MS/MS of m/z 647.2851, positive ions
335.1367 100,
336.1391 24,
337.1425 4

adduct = [2M+Na]+
neutral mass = 312.1474
formula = C18H20N2O3
fragments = 335.1367 C18H20N2NaO3+
instrument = Bruker timsTOF Pro 2
collision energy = stepped 20/40/60 eV
ccs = 252.7
